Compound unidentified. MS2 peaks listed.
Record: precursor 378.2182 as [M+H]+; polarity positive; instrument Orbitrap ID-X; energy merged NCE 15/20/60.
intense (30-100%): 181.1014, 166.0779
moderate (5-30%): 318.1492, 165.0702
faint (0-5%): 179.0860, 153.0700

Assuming [M+H]+, what neutral mass results? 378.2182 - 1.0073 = 377.2109 Da.
Mass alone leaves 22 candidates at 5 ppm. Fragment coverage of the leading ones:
C16H27N9S -0.2 ppm, 100%
C20H28FN3O3 -1.4 ppm, 86%
C23H27N3O2 +1.6 ppm, 100%
C13H25F2N9O2 +2.6 ppm, 91%
C18H28ClN7 +3.8 ppm, 91%
NOTE: C23H27N3O2 and C16H27N9S tie on coverage -> reporting C23H27N3O2 (+1.6 ppm, RDBE 12)
Peak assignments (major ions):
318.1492 C21H20NO2+, loss of C2H8N2
181.1014 C14H13+, loss of C9H15N3O2
179.0860 C14H11+, loss of C9H17N3O2
166.0779 C13H10+, loss of C10H18N3O2
165.0702 C13H9+, loss of C10H19N3O2
Which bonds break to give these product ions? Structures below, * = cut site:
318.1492 *Cc1ccc(OCc2cccc(-c3ccccc3)c2C)nc1OC
181.1014 *Cc1cccc(-c2ccccc2)c1C
179.0860 *Cc1cccc(-c2ccccc2)c1C
166.0779 *c1cccc(-c2ccccc2)c1C
Annotation: COc1nc(OCc2cccc(-c3ccccc3)c2C)ccc1CNCCN, C23H27N3O2
